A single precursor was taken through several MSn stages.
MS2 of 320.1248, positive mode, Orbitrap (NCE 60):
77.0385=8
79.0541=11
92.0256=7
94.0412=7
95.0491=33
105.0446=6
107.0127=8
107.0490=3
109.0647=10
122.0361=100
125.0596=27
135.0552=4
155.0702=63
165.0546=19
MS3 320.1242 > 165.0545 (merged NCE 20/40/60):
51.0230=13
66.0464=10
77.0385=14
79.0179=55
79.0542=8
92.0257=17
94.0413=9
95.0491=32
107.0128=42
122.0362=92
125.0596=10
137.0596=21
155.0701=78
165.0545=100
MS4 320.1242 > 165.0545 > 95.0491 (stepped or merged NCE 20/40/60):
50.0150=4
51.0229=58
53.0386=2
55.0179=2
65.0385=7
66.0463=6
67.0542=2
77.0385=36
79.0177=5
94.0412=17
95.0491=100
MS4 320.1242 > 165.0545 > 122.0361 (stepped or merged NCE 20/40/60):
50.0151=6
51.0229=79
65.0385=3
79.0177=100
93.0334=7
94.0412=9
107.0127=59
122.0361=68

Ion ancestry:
C15H18N3O5+ -(C6H9N3O2)-> C9H9O3+ -(C3H2O2)-> C6H7O+
C15H18N3O5+ -(C6H9N3O2)-> C9H9O3+ -(C2H3O)-> C7H6O2+
{"adduct": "[M+H]+", "formula": "C15H17N3O5", "smiles": "COc1cc(OC)cc(C(=O)N2CCC3(C2)NC(=O)NC3=O)c1"}
